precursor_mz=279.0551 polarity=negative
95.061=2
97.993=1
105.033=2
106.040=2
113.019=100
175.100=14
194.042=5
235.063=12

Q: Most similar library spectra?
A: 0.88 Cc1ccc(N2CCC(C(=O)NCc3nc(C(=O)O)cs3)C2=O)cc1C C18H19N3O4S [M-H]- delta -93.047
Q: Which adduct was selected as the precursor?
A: [M-H]-
Q: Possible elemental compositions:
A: C11H12N4O3S (-2.3 ppm), C12H18Cl2O3 (-3.3 ppm), C8H13ClF4N2O2 (+7.9 ppm), C9H17N2O4PS (-8.2 ppm), C7H11F2N6O2P (-9.1 ppm); 44 CHNOPSFCl formulas within 10 ppm
Q: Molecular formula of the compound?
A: C11H12N4O3S
Q: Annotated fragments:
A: 113.019 C4H5N2S-
Q: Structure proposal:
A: C(C)c1cc(C(=O)NCc2nc(C(=O)O)cs2)n[nH]1
Q: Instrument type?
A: Bruker timsTOF Pro 2
Q: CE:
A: 20/40/60 eV combined
Q: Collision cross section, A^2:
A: 165.0
